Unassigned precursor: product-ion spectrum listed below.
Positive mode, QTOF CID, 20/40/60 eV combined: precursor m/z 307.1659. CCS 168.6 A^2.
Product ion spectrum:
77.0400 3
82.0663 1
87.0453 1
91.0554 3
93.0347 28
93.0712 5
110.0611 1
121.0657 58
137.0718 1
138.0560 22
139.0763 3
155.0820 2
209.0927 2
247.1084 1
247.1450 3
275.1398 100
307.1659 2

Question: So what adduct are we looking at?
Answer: [M+H]+
Question: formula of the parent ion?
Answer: C16H23N2O4+
Question: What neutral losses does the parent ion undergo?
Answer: CH4O (methanol) to 275.1398
Question: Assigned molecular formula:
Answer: C16H22N2O4
Question: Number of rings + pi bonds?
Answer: 7
Question: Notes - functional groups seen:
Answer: ester; amide; methoxy
Question: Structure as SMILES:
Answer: COC(=O)C1C2CCC(C2)C1NC(=O)c1ncoc1C(C)C
